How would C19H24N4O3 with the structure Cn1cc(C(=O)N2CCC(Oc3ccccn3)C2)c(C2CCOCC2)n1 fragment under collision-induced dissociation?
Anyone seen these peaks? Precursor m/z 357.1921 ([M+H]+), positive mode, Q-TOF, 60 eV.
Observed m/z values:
5-30%:
77.040 / 79.055 / 80.051 [C5H6N+] / 94.066 [C6H8N+] / 137.108 [C8H13N2+]
30-100%:
95.062 [C5H7N2+] / 106.066 [C7H8N+] / 121.077 [C7H9N2+] / 123.056 [C6H7N2O+] / 132.069 [C8H8N2+] / 147.093 [C9H11N2+] / 149.072 [C8H9N2O+]
